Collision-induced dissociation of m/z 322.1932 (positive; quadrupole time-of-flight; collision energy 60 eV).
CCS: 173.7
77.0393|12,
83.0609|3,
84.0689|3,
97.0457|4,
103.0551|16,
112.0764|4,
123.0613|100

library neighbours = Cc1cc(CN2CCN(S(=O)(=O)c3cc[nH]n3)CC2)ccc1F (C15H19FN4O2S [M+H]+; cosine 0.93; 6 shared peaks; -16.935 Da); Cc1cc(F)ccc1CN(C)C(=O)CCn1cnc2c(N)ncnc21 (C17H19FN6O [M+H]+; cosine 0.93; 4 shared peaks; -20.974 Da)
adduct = [M+H]+
formula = C17H24FN3O2
fragments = 123.0613 C8H8F+, 112.0764 C6H10NO+, 97.0457 C6H6F+
smiles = Cc1cc(CN2CCN(C3(C(N)=O)CCOC3)CC2)ccc1F
